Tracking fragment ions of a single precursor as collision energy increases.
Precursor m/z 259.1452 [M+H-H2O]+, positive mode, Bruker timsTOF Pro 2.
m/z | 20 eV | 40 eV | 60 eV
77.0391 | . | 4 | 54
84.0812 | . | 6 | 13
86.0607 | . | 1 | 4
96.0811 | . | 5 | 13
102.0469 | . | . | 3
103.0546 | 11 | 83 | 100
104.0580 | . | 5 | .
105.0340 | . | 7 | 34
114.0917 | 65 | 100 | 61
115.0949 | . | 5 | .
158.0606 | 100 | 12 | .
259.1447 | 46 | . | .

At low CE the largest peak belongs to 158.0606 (C10H8NO+); by high CE, 103.0546 (C8H7+) is largest.
1. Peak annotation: 158.0606 C10H8NO+, 114.0917 C6H12NO+, 105.0340 C7H5O+, 103.0546 C8H7+, 96.0811 C6H10N+, 84.0812 C5H10N+, 77.0391 C6H5+
2. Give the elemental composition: C15H20N2O3
3. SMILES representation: Cc1ccccc1OC(C)CNC(=O)C1CCC(=O)N1
